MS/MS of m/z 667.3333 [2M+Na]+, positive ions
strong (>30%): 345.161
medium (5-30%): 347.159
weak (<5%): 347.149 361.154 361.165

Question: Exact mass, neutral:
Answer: 322.1715
Question: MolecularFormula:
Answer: C17H26N2O2S
Question: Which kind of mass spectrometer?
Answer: Bruker timsTOF Pro 2
Question: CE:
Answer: 40 eV
Question: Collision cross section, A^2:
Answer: 269.7
